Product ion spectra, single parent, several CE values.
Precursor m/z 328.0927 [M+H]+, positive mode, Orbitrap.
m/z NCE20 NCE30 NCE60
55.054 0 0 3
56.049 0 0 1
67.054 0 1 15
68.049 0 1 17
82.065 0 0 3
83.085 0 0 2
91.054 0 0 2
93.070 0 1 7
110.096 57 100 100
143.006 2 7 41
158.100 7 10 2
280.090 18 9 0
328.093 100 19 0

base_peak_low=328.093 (C16H20ClFNOS+); base_peak_high=110.096 (C7H12N+)
- Peak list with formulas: 280.090 C15H16ClFNO+; 158.100 C8H16NS+; 143.006 C7H5ClF+; 110.096 C7H12N+; 68.049 C4H6N+; 67.054 C5H7+
- Which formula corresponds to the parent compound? C16H19ClFNOS
- Tentative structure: CSC1CC2CCC(C1)N2C(=O)Cc1c(F)cccc1Cl
